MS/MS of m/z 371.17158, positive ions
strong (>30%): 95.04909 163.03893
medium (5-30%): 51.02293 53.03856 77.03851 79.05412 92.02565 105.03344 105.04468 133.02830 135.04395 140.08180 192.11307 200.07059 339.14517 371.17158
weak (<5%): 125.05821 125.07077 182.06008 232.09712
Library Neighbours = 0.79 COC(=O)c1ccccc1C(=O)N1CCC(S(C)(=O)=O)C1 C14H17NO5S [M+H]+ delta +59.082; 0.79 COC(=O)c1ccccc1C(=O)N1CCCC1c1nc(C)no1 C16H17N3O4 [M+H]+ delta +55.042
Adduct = [M+H]+
Formula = C19H22N4O4
Precursor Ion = C19H23N4O4+
Fragments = 163.03893 C9H7O3+, 95.04909 C6H7O+, 92.02565 C6H4O+
Diagnostic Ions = 77.03851 = phenyl
Smiles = COC(=O)c1ccccc1C(=O)N1CCC(Oc2ccc(N(C)C)nn2)C1
Name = methyl 2-(3-{[6-(dimethylamino)pyridazin-3-yl]oxy}pyrrolidine-1-carbonyl)benzoate
Instrument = Orbitrap ID-X, MSn scans merged into one pseudo-MS2
Collision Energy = NCE 20/30/40/60 merged
